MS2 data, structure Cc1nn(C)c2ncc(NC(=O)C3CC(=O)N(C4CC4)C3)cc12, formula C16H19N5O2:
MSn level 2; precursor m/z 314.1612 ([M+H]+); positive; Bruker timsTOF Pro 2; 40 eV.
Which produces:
S [above 30% of base peak]: [217.1089 [C11H13N4O+]]
M [5-30%]: [257.1404 [C14H17N4O+]; 257.1038 [C13H13N4O2+]; 245.1042 [C12H13N4O2+]; 229.1085 [C12H13N4O+]; 189.0776 [C9H9N4O+]; 163.0988 [C8H11N4+]; 161.0831 [C8H9N4+]]
W [below 5%]: [216.0772; 199.0983 [C11H11N4+]; 175.0988 [C9H11N4+]; 70.0656 [C4H8N+]]
CCS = 181.1
